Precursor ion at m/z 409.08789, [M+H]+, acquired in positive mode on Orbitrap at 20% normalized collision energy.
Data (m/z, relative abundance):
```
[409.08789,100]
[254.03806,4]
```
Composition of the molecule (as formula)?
C21H17ClN4OS
Suggested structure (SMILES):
Nc1c(C(=O)NCCc2ccc(Cl)cc2)sc2nc(-c3ccncc3)ccc12
